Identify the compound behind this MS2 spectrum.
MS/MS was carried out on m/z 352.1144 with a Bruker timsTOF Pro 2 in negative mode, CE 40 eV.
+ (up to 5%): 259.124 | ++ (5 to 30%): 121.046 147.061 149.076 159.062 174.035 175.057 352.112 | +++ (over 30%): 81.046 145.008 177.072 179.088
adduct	[M-H]-
neutral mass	353.1209
fragments	179.088 C11H12FO-, 177.072 C11H10FO-, 159.062 C11H8F-, 145.008 C4H5N2O2S-, 81.046 C4H5N2-
formula	C16H20FN3O3S
smiles	Cn1cc(S(=O)(=O)NCC2(c3ccc(F)cc3)CCOCC2)cn1
